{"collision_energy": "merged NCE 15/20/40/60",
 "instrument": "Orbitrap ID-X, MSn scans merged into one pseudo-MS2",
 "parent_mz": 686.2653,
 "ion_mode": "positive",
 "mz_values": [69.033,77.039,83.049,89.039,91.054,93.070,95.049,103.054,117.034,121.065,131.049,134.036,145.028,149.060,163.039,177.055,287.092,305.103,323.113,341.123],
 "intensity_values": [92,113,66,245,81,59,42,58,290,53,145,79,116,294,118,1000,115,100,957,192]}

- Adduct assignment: [M+NH4]+
- Give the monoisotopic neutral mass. 668.2316
- Precursor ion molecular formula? C31H44NO16+
- Peak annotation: 323.113 C16H19O7+; 177.055 C10H9O3+; 149.060 C9H9O2+
- Which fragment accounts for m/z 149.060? C9H9O2+
- Product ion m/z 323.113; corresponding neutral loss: C15H25NO9
- Are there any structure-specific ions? 163.039 = caffeoyl acylium, 77.039 = phenyl
- Predicted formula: C31H40O16
- double_bond_equivalents: 12
- So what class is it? Prenol lipids / Terpene glycosides
- Substructures: ester; phenol; alcohol; methoxy; glycoside; benzene ring
- Molecular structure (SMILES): COc1ccc(C=CC(=O)OC2C(C)OC(OC3C=C(CO)C4C(OC5OC(CO)C(O)C(O)C5O)OC=CC34)C(O)C2O)cc1O
- Name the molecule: Scropheanoside I
